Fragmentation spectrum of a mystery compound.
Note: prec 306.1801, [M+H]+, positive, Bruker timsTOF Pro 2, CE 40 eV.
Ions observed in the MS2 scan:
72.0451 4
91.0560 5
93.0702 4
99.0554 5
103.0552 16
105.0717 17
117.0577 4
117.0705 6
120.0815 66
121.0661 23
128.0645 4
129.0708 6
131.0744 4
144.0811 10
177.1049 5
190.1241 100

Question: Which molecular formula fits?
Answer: C16H23N3O3
Question: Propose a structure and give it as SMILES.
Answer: O1CCN(CC(NC(=O)CNC(C)=O)c2ccccc2)CC1
